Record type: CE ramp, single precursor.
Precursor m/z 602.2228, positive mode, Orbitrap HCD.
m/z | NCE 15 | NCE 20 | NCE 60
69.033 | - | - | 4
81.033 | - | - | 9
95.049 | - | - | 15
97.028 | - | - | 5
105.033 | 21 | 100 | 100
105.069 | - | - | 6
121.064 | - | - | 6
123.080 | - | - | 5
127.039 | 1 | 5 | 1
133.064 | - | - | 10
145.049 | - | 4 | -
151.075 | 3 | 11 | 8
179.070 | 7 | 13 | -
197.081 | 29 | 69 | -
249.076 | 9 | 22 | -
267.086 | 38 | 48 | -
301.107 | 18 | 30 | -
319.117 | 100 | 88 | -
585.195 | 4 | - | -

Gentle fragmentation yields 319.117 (C17H19O6+) as the main ion, while stronger fragmentation makes 105.033 (C7H5O+) the main ion.
{"adduct": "[M+NH4]+", "fragments": "319.117 C17H19O6+, 301.107 C17H17O5+, 267.086 C13H15O6+, 249.076 C13H13O5+, 197.081 C10H13O4+, 179.070 C10H11O3+, 151.075 C9H11O2+, 105.033 C7H5O+", "formula": "C30H32O12", "np_class": "Terpenoids > Monoterpenoids", "smiles": "CC12CC(O)C3CC1(OC1OC(COC(=O)c4ccccc4)C(O)C(O)C1O)C3(COC(=O)c1ccccc1)C(=O)O2", "name": "Benzoylalbiflorin", "main_genus": "Paeonia"}
